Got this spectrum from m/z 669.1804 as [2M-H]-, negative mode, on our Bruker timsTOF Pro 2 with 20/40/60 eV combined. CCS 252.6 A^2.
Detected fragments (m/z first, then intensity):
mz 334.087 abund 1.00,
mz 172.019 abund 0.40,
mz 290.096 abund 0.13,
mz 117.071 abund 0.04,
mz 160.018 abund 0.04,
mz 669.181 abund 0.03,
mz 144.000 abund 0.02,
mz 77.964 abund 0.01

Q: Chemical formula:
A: C15H17N3O4S
Q: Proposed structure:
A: Cc1[nH]ncc1S(=O)(=O)N1CC(C(=O)O)C(c2ccccc2)C1
Q: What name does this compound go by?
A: rac-(3R,4S)-1-[(5-methyl-1H-pyrazol-4-yl)sulfonyl]-4-phenylpyrrolidine-3-carboxylic acid
